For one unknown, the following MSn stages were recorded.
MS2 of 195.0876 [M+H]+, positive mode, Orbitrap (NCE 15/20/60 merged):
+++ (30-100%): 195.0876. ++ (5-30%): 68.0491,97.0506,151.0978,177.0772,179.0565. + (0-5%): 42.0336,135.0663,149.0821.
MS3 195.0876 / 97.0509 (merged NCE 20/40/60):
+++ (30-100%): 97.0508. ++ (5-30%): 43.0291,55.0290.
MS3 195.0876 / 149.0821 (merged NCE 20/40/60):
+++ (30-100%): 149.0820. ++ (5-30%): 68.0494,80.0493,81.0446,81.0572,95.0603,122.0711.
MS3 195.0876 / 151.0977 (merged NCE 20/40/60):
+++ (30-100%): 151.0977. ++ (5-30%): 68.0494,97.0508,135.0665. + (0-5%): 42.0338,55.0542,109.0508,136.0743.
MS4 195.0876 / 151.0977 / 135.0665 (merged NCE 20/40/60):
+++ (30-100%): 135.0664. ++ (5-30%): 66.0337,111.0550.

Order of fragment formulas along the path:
C8H11N4O2+, minus C5H6O2 gives C3H5N4+
C8H11N4O2+, minus CH2O2 gives C7H9N4+
C8H11N4O2+, minus CO2 gives C7H11N4+, minus CH4 gives C6H7N4+
formula: C8H10N4O2
smiles: CC1=C(C(=O)O)Cn2ncnc2N1C
